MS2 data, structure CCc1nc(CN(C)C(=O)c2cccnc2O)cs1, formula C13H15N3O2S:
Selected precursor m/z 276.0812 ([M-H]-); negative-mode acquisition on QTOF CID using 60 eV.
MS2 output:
87.028, 16
88.023, 18
93.022, 13 C5H3NO-
94.030, 100 C5H4NO-
125.017, 20 C5H5N2S-
151.051, 9 C7H7N2O2-
155.063, 6
169.042, 5
CCS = 167.1
